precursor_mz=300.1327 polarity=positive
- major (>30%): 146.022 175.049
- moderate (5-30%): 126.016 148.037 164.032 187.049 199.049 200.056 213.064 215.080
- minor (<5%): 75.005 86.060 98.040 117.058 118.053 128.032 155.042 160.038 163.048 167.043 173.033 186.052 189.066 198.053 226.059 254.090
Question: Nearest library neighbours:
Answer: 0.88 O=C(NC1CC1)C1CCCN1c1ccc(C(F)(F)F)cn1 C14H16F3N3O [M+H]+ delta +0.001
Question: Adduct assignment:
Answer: [M+H]+
Question: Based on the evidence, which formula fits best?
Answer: C14H16F3N3O
Question: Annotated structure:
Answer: O=C1CCCN1C1CCN(c2cc(C(F)(F)F)ccn2)C1
Question: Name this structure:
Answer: 1'-[4-(trifluoromethyl)pyridin-2-yl]-[1,3'-bipyrrolidin]-2-one
Question: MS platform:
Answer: Bruker timsTOF Pro 2
Question: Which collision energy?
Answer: 60 eV
Question: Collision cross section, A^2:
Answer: 163.2
